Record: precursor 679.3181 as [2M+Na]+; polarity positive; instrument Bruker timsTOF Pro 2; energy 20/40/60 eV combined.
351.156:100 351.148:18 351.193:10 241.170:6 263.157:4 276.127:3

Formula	C16H20N6O2
